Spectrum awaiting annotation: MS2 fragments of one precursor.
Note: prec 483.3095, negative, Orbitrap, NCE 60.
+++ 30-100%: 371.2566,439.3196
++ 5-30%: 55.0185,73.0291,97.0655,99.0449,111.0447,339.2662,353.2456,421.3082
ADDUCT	[M-H]-
NEUTRAL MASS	484.3189
FORMULA	C30H44O5
RDBE	9
GROUPS	carboxylic acid; ketone; steroid-type tetracycle
SMILES	CC(=CCCC(C(=O)O)C1CCC2(C)C3=C(CCC12C)C1(C)CCC(=O)C(C)(C)C1CC3)C(=O)O
NAME	(24E)-3-Oxolanosta-8,24-diene-21,26-dioic acid
